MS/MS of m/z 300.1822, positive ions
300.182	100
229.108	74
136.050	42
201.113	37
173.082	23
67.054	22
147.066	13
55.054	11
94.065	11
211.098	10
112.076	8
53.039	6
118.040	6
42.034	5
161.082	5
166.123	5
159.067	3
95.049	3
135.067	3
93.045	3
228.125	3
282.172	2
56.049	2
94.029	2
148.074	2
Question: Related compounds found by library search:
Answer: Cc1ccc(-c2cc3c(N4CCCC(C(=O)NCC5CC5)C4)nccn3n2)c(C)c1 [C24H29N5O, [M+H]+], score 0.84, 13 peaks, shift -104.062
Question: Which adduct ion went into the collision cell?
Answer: [M+H]+
Question: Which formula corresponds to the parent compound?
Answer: C16H21N5O
Question: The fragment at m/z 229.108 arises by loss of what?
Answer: C4H9N
Question: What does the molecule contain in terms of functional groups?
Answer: amide, piperidine, pyrimidine
Question: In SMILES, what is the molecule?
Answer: O=C(NCC1CC1)C1CCCN(c2ncnc3[nH]ccc23)C1
Question: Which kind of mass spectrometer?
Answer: Orbitrap ID-X
Question: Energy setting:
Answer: NCE 20/45/60 merged
